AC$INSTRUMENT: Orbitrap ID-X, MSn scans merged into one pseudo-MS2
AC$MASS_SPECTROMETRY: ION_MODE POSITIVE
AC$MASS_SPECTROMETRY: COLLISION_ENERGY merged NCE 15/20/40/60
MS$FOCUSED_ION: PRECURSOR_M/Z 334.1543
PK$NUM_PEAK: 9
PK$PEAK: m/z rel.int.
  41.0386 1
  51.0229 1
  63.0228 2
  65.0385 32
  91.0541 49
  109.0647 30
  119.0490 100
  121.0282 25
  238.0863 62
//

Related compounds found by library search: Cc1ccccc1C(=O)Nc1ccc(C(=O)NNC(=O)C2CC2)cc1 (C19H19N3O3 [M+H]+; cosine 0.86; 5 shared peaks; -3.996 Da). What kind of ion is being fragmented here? [M+H]+. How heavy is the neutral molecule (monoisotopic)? 333.1477. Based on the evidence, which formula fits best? C20H19N3O2. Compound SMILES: n1c(C)cc(C)n1C(=O)c1ccc(NC(=O)c2cccc(C)c2)cc1. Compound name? N-{4-[(3,5-dimethyl-1H-pyrazol-1-yl)carbonyl]phenyl}-3-methylbenzamide.
